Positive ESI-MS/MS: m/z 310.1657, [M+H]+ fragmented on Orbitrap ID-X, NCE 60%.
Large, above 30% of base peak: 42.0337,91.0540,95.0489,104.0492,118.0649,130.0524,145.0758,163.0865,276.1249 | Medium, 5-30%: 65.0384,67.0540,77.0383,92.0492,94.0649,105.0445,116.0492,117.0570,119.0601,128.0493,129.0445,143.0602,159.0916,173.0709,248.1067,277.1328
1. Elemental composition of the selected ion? C17H20N5O+
2. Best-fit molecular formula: C17H19N5O
3. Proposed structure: c1(C#N)cc(C(=O)Nc2n[nH]c(C3CC3)c2C)cc(N(C)C)c1
